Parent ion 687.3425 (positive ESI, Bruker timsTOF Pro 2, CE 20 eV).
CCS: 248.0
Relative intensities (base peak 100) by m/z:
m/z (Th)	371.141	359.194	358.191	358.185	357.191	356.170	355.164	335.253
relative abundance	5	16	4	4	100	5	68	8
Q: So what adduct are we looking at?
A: [2M+Na]+
Q: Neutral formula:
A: C16H21FN6O
